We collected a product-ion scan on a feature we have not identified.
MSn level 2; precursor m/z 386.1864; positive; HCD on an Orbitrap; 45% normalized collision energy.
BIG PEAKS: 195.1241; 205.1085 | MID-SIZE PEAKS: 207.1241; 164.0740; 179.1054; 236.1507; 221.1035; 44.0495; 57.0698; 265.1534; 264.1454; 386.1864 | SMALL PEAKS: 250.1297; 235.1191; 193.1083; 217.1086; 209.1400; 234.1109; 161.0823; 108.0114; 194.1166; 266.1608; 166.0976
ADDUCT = [M+H]+
FORMULA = C16H27N5O4S
SMILES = C1CN(c2ccnc(CNC(=O)CN(C)S(=O)(=O)CCCC)n2)CCO1
